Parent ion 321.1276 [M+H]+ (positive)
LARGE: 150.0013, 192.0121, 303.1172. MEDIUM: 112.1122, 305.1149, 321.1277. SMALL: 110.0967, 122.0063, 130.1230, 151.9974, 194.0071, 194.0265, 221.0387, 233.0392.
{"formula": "C16H20N2O3S", "groups": "amide, alcohol, pyrrolidine, thiophene", "smiles": "Cc1onc(-c2cccs2)c1C(=O)N1CCC(C(C)(C)O)C1", "instrument": "Bruker timsTOF Pro 2", "collision_energy": "20 eV", "ccs": "171.8"}
